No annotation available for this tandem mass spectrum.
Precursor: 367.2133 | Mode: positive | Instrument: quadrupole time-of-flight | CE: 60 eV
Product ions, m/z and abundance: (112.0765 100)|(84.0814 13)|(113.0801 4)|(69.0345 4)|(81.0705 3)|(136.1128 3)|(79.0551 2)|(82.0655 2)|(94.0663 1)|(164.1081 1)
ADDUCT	[M+H]+
FORMULA	C21H26N4O2
SMILES	O=C1CCCN1CCN1CC2CCCC2(c2nc(-c3ccccc3)no2)C1
NAME	1-{2-[(3aS,6aS)-3a-(3-phenyl-1,2,4-oxadiazol-5-yl)-octahydrocyclopenta[c]pyrrol-2-yl]ethyl}pyrrolidin-2-one
